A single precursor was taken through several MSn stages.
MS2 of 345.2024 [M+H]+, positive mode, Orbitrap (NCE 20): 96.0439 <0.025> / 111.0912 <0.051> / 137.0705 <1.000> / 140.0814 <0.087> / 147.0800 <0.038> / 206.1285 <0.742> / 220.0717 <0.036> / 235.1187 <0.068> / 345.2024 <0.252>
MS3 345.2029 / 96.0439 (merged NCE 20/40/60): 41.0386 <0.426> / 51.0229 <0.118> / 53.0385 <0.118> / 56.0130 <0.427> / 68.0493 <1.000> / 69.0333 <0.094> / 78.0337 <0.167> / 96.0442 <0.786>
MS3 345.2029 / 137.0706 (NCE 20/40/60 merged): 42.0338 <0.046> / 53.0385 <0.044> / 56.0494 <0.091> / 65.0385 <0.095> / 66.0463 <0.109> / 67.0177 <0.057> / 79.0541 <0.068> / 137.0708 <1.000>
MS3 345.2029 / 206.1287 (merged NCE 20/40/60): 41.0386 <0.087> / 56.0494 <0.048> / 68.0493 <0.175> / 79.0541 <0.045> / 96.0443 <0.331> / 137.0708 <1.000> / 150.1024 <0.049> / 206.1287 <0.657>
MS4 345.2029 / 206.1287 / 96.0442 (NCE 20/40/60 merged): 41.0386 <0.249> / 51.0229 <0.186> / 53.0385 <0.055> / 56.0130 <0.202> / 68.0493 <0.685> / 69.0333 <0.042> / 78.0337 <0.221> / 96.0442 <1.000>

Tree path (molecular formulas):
C17H25N6O2+, minus C12H19N5O gives C5H6NO+
C17H25N6O2+, minus C10H16N4O gives C7H9N2O+
C17H25N6O2+, minus C6H9N3O gives C11H16N3O+, minus C6H10N2 gives C5H6NO+
Predicted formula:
C17H24N6O2
Candidate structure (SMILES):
Cc1nn(C)c(C)c1C(=O)N1CCC(Oc2ccc(N(C)C)nn2)C1
